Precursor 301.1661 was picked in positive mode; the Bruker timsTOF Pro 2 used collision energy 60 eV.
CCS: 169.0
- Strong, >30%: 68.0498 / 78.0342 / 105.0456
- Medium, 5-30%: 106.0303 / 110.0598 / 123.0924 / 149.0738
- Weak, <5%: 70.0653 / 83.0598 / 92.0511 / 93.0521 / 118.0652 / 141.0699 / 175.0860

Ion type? [M+H]+. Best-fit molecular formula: C16H20N4O2. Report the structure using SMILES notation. Cc1noc(C)c1CN1CCN(C(=O)c2ccccn2)CC1.
